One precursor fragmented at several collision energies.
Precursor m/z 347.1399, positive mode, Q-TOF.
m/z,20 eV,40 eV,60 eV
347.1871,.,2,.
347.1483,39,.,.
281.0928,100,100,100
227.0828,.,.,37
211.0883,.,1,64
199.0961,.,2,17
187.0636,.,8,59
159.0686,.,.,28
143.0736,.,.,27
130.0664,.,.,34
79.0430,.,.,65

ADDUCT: [M+H-H2O]+
FRAGMENTS: 281.0928 C16H13N2O3+, 227.0828 C13H11N2O2+, 211.0883 C13H11N2O+, 187.0636 C11H9NO2+, 159.0686 C10H9NO+, 143.0736 C10H9N+, 130.0664 C9H8N+, 79.0430 C5H5N+
FORMULA: C21H20N2O4
SMILES: Cc1cc(NC(=O)C2C3C=CC(C3)C2C(=O)O)ccc1Oc1cccnc1
